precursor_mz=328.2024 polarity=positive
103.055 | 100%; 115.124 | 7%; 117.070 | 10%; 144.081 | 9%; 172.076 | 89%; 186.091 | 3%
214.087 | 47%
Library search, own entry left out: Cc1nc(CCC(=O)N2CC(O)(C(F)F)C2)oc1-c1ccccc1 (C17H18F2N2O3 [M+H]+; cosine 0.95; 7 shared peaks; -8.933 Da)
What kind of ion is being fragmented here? [M+H]+
Possible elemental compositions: C19H25N3O2 (+1.4 ppm), C14H26ClN7 (+4.0 ppm), C14H25F4N3O (+5.3 ppm), C13H27F2N3O4 (-5.6 ppm); 27 CHNOPSFCl formulas within 10 ppm
Suggest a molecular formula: C19H25N3O2
Structure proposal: Cc1nc(CCC(=O)N2CC(C)NC(C)C2)oc1-c1ccccc1
What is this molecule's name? 1-(3,5-dimethylpiperazin-1-yl)-3-(4-methyl-5-phenyl-1,3-oxazol-2-yl)propan-1-one
MS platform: Bruker timsTOF Pro 2
Collision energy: 40 eV
CCS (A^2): 187.2
